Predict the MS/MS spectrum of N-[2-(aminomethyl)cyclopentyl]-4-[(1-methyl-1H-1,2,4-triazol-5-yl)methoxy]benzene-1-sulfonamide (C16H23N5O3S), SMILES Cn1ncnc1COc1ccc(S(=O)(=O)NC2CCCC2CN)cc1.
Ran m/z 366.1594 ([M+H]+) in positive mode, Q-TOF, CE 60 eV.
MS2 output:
INTENSE (above 30% of base peak): 96.0568
MODERATE (5-30%): 81.0712	79.0555
FAINT (below 5%): 98.0975	170.0716	77.0400	160.0874	188.0821	176.0825
Ion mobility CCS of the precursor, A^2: 187.7
